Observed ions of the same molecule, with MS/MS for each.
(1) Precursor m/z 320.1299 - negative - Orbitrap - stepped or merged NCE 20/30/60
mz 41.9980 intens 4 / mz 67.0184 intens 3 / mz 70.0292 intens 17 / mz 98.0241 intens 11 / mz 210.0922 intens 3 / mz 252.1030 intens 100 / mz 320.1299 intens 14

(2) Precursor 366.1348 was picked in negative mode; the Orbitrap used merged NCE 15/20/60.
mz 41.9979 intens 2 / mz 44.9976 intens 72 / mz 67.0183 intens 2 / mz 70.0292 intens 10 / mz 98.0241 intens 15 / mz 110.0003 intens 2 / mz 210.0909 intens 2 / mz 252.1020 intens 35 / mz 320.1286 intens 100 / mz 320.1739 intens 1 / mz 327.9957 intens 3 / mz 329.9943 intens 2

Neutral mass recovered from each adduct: 321.1372 from 320.1299 as [M-H]-; 321.1366 from 366.1348 as [M+HCOO]-.
FORMULA: C20H19NO3
FRAGMENTS: from the [M+HCOO]- precursor, 320.1286 C20H18NO3-, 252.1020 C16H14NO2-, 98.0241 C4H4NO2-, 70.0292 C3H4NO-
SMILES: CC(O)(CNC(=O)c1ccc(-c2ccccc2)cc1)c1ccco1
